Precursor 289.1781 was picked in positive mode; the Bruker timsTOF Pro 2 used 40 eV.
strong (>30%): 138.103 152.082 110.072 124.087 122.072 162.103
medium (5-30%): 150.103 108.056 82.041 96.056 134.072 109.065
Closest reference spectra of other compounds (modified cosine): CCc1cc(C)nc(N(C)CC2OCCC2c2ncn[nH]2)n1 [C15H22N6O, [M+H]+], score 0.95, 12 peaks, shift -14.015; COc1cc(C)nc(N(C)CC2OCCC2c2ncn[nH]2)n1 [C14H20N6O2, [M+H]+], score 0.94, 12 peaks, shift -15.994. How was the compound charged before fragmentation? [M+H]+. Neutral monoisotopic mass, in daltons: 288.1699. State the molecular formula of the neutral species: C14H20N6O. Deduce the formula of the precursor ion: C14H21N6O+. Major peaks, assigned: 162.103 C9H12N3+; 152.082 C7H10N3O+; 150.103 C8H12N3+; 138.103 C7H12N3+; 124.087 C6H10N3+; 122.072 C6H8N3+; 110.072 C5H8N3+; 108.056 C5H6N3+. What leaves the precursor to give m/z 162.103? C5H9N3O. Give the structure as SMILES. Cc1cc(C)nc(N(C)CC2OCCC2c2ncn[nH]2)n1.
